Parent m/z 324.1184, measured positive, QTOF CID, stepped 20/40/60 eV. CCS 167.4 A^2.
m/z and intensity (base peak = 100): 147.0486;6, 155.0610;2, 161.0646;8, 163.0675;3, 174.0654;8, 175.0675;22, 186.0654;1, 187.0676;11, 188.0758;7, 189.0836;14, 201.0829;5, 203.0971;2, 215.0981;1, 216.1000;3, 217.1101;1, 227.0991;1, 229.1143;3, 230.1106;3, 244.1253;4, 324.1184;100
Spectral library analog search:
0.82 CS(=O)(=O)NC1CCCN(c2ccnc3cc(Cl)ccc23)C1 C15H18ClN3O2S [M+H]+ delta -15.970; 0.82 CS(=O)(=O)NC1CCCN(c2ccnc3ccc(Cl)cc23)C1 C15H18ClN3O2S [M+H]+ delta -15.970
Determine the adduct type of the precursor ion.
[M+H]+
Monoisotopic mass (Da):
323.1104
Formulas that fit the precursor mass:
C15H18FN3O2S (+2.3 ppm), C14H20ClF2NO3 (+3.5 ppm), C7H14F5N7O2 (-5.5 ppm), C13H17F4N3S (+9.9 ppm); 56 CHNOPSFCl formulas within 10 ppm
Chemical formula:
C15H18FN3O2S
The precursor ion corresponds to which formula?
C15H19FN3O2S+
Annotate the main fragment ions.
244.1253 C14H15FN3+, 201.0829 C12H10FN2+, 189.0836 C11H10FN2+, 187.0676 C11H8FN2+, 175.0675 C10H8FN2+, 147.0486 C6H11O2S+
Top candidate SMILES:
CS(=O)(=O)NC1CCCN(c2ccnc3cc(F)ccc23)C1
